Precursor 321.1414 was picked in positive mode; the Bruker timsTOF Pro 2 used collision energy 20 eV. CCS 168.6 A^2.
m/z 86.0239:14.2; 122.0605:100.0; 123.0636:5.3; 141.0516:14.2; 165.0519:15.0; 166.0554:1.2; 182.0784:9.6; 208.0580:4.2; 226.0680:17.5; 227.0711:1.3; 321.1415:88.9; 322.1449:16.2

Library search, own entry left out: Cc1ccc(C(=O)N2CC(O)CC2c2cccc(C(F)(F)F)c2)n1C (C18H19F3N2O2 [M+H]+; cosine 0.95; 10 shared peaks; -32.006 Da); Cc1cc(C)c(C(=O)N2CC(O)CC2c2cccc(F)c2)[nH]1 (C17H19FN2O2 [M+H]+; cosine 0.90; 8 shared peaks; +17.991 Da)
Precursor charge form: [M+H]+
Predicted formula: C17H18F2N2O2
Peak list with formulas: 226.0680 C11H10F2NO2+; 165.0519 C10H7F2+; 141.0516 C8H7F2+; 122.0605 C7H8NO+; 86.0239 C3H4NO2+
SMILES: C(=O)(c1ccc(C)n1C)N1CC(O)CC1c1cc(F)ccc1F
Give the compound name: 5-(2,5-difluorophenyl)-1-(1,5-dimethyl-1H-pyrrole-2-carbonyl)pyrrolidin-3-ol
